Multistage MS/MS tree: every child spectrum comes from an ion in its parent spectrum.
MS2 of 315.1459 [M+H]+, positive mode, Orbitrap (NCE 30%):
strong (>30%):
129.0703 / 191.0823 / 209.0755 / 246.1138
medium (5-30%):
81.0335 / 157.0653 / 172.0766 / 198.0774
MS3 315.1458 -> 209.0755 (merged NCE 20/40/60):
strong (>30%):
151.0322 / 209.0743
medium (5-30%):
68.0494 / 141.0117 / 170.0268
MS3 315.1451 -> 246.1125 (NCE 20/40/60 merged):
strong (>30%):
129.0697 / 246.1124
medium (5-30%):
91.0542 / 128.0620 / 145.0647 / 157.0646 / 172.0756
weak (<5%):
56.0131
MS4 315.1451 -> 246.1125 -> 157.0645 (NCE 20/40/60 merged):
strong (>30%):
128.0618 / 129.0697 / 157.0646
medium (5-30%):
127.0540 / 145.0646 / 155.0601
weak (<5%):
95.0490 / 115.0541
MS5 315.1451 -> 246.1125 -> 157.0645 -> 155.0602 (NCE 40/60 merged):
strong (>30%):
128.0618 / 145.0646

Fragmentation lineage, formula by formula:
C16H19N4O3+ -(C2H3N3)-> C14H16NO3+ -(C3H7NO2)-> C11H9O+
Formula	C16H18N4O3
Smiles	n1ccn(CCC(=O)N2CC(C(=O)O)C(c3ccccc3)C2)n1
